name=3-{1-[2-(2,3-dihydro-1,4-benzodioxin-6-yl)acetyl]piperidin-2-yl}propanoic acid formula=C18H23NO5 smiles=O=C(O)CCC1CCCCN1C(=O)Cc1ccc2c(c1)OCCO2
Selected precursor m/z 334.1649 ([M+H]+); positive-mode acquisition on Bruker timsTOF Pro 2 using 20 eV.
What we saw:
major (above 30% of base peak)	334.166 [C18H24NO5+]; 158.118 [C8H16NO2+]; 140.108 [C8H14NO+]
moderate (5-30%)	149.061 [C9H9O2+]
